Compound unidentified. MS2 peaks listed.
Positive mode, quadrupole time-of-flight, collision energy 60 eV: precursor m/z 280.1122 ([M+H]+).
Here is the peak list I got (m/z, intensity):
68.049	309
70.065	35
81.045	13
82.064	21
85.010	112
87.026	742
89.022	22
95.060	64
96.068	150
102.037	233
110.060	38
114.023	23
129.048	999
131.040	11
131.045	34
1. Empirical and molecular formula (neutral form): C13H17N3O2S
2. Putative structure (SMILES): Cc1nc(NC(=O)CCc2c(C)noc2C)sc1C
